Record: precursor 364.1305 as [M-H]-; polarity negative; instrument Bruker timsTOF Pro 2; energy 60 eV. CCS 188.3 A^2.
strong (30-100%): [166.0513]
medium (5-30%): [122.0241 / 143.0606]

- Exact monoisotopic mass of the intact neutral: 365.1376
- Formula: C20H19N3O4
- Note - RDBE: 13
- Structure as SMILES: CC(C(=O)Nc1ccc2ccccc2n1)N1C(=O)C2C3CCC(O3)C2C1=O
